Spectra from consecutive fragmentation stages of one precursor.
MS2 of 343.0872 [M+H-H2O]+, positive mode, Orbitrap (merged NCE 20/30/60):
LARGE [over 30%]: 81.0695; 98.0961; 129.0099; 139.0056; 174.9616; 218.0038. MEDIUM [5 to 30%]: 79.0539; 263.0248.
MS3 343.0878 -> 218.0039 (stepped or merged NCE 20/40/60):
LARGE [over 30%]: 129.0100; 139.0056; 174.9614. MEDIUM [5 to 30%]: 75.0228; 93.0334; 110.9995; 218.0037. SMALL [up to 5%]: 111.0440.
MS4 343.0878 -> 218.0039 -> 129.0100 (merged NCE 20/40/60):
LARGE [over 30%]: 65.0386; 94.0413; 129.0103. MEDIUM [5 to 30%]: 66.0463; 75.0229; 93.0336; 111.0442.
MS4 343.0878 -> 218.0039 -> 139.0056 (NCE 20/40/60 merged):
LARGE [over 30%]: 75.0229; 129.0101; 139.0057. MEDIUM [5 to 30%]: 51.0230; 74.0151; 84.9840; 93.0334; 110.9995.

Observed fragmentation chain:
C15H20ClN2O3S+ -(C7H11NO)-> C8H9ClNO2S+
FORMULA	C15H21ClN2O4S
SMILES	S(=O)(=O)(NC(C)C(=O)NCC1(O)CCCC1)c1ccc(Cl)cc1
